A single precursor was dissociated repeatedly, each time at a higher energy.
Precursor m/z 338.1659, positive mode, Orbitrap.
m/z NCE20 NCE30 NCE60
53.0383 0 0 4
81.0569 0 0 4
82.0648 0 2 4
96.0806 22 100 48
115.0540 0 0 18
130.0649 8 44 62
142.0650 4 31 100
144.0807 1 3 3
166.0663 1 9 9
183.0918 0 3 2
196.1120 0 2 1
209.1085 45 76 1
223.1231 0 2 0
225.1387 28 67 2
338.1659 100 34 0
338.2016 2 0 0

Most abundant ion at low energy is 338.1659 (C20H21FN3O+); at high energy it is 142.0650 (C10H8N+).
Question: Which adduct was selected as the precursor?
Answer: [M+H]+
Question: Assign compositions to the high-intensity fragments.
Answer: 225.1387 C15H17N2+; 209.1085 C11H14FN2O+; 142.0650 C10H8N+; 130.0649 C9H8N+; 96.0806 C6H10N+
Question: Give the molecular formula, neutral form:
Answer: C20H20FN3O
Question: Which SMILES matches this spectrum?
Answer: Fc1ccc(OCC2CCN(Cc3ccnc4ccccc34)C2)nc1
Question: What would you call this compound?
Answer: 4-[(3-{[(5-fluoropyridin-2-yl)oxy]methyl}pyrrolidin-1-yl)methyl]quinoline
